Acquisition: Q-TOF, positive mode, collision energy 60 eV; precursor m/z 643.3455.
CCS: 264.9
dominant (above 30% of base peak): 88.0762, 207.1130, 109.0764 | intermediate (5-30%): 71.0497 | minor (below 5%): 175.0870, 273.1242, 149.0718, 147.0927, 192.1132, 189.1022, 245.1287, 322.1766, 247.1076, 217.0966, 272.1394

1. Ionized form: [2M+H]+
2. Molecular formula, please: C16H23N3O4
3. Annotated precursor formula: C32H47N6O8+
4. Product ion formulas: 207.1130 C11H15N2O2+; 109.0764 C6H9N2+; 88.0762 C4H10NO+
5. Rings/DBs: 7
6. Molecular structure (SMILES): COC(C)C(N)C(=O)Nc1ccc(NC(=O)C2CCCO2)cc1
